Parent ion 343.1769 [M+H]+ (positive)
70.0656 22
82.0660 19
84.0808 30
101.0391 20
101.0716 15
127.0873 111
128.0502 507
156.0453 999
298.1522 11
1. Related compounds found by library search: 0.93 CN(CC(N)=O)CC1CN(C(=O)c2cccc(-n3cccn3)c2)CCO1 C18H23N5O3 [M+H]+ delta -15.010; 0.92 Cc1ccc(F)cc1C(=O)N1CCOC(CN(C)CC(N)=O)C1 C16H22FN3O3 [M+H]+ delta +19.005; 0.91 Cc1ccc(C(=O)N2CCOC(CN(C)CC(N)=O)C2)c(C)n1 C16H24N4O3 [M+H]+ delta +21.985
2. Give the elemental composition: C18H22N4O3
3. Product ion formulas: 156.0453 C10H6NO+; 128.0502 C9H6N+; 127.0873 C6H11N2O+
4. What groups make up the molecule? amide, tertiary amine, benzene ring, pyridine, morpholine
5. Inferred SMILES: CN(CC(N)=O)CC1CN(C(=O)c2cncc3ccccc23)CCO1
6. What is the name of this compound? 2-({[4-(isoquinoline-4-carbonyl)morpholin-2-yl]methyl}(methyl)amino)acetamide
7. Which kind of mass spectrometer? Bruker timsTOF Pro 2
8. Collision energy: 40 eV
9. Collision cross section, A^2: 177.5
